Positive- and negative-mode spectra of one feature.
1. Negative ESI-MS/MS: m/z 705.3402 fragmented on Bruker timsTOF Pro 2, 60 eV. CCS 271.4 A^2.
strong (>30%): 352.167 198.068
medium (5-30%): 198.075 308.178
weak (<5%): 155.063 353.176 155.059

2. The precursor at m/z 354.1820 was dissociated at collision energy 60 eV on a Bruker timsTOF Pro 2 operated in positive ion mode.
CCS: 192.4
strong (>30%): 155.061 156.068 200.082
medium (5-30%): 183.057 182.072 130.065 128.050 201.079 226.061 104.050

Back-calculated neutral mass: 353.1737 from 705.3402 as [2M-H]-, 353.1747 from 354.1820 as [M+H]+.
Formula	C20H23N3O3
Fragments	from the [M+H]+ precursor, 200.082 C11H10N3O+; 183.057 C11H7N2O+; 182.072 C11H8N3+; 156.068 C10H8N2+; 155.061 C10H7N2+
Smiles	c1cccc(-c2ccc(C(=O)NC3CCCCCCC3C(=O)O)cn2)n1
